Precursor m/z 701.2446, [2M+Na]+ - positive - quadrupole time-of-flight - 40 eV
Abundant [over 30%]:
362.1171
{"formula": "C20H18FNO3"}
